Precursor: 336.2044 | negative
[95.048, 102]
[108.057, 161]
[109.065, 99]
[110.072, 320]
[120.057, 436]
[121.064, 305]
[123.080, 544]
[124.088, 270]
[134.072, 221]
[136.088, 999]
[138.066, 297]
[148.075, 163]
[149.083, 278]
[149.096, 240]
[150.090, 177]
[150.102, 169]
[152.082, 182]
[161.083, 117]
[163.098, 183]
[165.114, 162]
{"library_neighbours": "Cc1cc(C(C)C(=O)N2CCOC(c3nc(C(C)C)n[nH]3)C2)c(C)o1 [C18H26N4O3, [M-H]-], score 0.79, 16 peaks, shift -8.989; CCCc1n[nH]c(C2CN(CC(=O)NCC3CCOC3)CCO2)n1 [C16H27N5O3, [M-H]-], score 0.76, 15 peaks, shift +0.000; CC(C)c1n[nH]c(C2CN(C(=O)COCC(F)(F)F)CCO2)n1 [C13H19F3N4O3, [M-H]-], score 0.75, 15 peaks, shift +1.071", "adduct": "[M-H]-", "formula": "C16H27N5O3", "fragments": "163.098 C8H11N4-, 149.083 C7H9N4-, 138.066 C6H8N3O-, 136.088 C7H10N3-, 134.072 C7H8N3-, 124.088 C6H10N3-, 120.057 C6H6N3-, 110.072 C5H8N3-", "smiles": "CC(C)c1n[nH]c(C2CN(CC(=O)NC3CCOCC3)CCO2)n1", "instrument": "Bruker timsTOF Pro 2", "collision_energy": "60 eV", "ccs": "182.9"}
